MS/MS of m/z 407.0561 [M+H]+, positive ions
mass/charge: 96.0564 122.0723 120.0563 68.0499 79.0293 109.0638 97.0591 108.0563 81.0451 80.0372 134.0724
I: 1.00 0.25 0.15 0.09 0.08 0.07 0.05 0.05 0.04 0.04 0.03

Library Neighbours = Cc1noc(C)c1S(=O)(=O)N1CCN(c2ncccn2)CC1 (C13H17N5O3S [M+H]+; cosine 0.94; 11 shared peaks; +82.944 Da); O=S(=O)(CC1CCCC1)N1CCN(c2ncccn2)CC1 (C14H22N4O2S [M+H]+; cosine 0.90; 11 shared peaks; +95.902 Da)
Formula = C15H14ClF3N4O2S
Precursor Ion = C15H15ClF3N4O2S+
Fragments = 81.0451 C4H5N2+, 80.0372 C4H4N2+, 79.0293 C4H3N2+, 68.0499 C4H6N+
Smiles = O=S(=O)(c1ccc(Cl)cc1C(F)(F)F)N1CCN(c2ncccn2)CC1
Instrument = Bruker timsTOF Pro 2
Collision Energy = 60 eV
Ccs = 180.0
